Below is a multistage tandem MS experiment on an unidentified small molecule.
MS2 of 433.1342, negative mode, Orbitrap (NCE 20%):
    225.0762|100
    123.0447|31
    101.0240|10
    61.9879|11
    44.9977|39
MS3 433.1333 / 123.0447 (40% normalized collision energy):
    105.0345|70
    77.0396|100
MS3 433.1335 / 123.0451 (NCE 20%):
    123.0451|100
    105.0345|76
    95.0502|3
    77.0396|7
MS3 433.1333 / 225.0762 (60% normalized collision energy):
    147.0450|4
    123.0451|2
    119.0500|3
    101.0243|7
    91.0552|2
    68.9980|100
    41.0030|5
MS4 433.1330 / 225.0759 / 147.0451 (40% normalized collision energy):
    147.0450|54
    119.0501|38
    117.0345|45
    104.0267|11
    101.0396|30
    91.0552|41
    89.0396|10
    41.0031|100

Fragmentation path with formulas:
C18H25O12-, minus C11H18O10 gives C7H7O2-
C18H25O12-, minus C11H18O10 gives C7H7O2-
C18H25O12-, minus C7H12O7 gives C11H13O5-, minus C2H6O3 gives C9H7O2-
Q: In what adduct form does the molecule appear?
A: [M+HCOO]-
Q: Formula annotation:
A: C17H24O10
Q: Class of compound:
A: Lipids and lipid-like molecules > Prenol lipids > Terpene glycosides
Q: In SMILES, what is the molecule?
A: COC(=O)C1=COC(OC2OC(CO)C(O)C(O)C2O)C2C(CO)=CCC12
Q: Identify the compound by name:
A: Geniposide
Q: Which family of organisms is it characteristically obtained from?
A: Rubiaceae
